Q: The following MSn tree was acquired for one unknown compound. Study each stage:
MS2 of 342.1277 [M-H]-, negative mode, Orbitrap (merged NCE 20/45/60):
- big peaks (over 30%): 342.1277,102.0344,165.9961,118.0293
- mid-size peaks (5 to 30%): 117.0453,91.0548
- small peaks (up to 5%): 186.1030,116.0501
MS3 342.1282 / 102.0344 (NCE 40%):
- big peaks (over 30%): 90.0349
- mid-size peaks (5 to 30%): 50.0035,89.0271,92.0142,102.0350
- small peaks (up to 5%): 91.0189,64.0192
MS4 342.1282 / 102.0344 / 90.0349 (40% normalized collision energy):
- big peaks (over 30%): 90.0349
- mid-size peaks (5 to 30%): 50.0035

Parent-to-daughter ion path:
C18H20N3O2S-, minus C11H16N2O2S gives C7H4N-, minus C gives C6H4N-
1. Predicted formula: C18H21N3O2S
2. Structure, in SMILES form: CN(C)CC(Cc1ccccc1)NS(=O)(=O)c1ccc(C#N)cc1
